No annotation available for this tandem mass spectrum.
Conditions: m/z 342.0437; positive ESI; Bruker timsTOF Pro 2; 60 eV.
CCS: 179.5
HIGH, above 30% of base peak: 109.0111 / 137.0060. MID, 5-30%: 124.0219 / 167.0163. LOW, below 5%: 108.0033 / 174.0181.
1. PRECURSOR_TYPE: [M+H]+
2. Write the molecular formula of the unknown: C15H13F2NO2S2
3. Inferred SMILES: c1cc(NC(=O)c2cc3c(s2)CCOC3)ccc1SC(F)F
